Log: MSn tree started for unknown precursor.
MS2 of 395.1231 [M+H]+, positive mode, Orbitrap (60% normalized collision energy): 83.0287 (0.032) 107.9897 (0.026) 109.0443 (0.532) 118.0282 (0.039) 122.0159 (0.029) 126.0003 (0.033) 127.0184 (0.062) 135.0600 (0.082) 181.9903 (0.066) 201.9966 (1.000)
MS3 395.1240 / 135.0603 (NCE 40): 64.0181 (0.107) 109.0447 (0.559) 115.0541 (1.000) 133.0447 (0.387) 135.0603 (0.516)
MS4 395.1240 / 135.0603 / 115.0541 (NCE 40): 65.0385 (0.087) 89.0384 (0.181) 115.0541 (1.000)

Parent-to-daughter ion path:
C19H21F2N2O3S+, minus C10H13FN2O3S gives C9H8F+, minus FH gives C9H7+
formula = C19H20F2N2O3S
smiles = NS(=O)(=O)c1cc(C(=O)N2CCCCC2Cc2ccc(F)cc2)ccc1F
